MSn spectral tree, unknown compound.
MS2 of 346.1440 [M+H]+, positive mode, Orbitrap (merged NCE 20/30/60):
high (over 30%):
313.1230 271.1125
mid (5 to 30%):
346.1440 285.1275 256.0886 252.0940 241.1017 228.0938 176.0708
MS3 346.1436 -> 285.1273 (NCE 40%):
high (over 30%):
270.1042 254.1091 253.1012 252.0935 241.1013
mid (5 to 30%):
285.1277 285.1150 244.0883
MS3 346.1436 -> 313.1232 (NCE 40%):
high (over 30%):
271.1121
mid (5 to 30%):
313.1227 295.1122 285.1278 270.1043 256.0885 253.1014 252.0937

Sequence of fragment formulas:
C22H20NO3+ -(CH3NO2)-> C21H17O+
C22H20NO3+ -(H3NO)-> C22H17O2+
FORMULA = C22H19NO3
SMILES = COc1ccc(C=CC(=O)NO)c(-c2ccc(-c3ccccc3)cc2)c1
NAME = HDAC8-IN-1
